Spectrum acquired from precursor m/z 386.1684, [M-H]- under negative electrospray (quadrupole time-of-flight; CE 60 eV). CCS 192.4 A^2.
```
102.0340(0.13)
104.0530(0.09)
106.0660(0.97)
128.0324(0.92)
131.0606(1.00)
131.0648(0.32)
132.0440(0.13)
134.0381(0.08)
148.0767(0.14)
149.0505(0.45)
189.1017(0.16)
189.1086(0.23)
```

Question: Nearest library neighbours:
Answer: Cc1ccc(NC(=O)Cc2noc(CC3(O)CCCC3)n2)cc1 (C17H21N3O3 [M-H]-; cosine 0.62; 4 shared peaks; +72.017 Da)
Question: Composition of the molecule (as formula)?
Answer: C21H23F2N3O2
Question: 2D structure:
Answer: CCC(=O)N(C)c1ccccc1C(=O)NC1CCN(c2c(F)cccc2F)C1
